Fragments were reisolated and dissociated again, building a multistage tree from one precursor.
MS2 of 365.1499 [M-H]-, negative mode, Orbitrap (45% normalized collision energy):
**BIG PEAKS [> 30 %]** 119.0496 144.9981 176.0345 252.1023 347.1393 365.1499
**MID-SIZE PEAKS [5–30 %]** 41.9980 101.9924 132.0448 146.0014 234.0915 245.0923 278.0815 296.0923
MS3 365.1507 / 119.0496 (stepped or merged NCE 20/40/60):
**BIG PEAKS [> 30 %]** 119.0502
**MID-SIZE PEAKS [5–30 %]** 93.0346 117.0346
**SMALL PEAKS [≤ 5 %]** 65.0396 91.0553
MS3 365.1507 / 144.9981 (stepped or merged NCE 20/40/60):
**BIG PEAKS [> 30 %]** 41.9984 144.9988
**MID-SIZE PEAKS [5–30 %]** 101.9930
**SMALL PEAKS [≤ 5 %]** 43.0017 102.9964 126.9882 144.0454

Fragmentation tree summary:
C21H21N2O4-, minus C13H14N2O3 gives C8H7O-
Q: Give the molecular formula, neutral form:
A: C21H22N2O4
Q: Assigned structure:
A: Cc1c(NC(=O)c2ccc3c(c2)CCO3)cccc1C(=O)N1CCOCC1
